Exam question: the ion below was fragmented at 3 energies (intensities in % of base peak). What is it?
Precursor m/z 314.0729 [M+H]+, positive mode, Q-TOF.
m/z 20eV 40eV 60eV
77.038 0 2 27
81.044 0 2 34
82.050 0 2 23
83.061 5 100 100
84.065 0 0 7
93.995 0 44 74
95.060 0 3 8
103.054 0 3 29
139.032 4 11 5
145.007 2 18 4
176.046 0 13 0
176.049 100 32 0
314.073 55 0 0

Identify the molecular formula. C13H16ClN3O2S
Proposed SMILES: CC(c1ccc(Cl)cc1)N(C)S(=O)(=O)c1cnn(C)c1
Name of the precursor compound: N-[1-(4-chlorophenyl)ethyl]-N,1-dimethyl-1H-pyrazole-4-sulfonamide
